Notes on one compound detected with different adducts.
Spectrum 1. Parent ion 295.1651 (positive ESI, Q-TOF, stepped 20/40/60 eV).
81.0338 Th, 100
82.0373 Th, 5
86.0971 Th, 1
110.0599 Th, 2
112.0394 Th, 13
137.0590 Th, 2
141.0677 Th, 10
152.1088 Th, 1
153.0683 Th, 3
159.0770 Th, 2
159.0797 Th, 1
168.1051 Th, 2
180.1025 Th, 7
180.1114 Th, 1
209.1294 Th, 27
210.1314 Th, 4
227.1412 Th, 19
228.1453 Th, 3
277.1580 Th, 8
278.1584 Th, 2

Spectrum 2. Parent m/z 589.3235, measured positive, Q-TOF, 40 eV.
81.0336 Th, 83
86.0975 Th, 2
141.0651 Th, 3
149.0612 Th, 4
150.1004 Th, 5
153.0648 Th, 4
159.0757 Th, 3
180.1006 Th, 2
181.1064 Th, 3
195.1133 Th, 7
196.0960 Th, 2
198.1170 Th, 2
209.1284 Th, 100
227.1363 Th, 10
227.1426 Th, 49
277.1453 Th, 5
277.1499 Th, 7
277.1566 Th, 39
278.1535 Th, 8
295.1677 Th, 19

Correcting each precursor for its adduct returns 294.1578 from 295.1651 as [M+H]+, 294.1581 from 589.3235 as [2M+H]+.
{"formula": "C15H22N2O4", "fragments": "from the [M+H]+ precursor, 227.1412 C11H19N2O3+, 209.1294 C11H17N2O2+, 141.0677 C6H9N2O2+, 112.0394 C5H6NO2+, 81.0338 C5H5O+", "smiles": "CCC(C)(O)CNC(=O)C1CC(=O)N(Cc2ccco2)C1"}
